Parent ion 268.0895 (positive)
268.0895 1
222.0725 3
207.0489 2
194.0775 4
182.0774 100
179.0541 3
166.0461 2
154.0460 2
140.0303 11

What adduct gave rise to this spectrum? [M+H]+
Exact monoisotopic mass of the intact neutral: 267.0819
Chemical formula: C12H11F2N3O2
What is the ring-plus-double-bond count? 8
Connectivity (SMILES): CC(C)c1c(C(=O)O)nnn1-c1ccc(F)cc1F
Which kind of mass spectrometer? Orbitrap ID-X
Which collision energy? NCE 30
